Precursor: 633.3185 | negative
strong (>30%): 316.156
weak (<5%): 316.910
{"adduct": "[2M-H]-", "formula": "C18H23NO4", "fragments": "316.156 C18H22NO4-", "instrument": "Bruker timsTOF Pro 2", "collision_energy": "20 eV", "ccs": "251.5"}
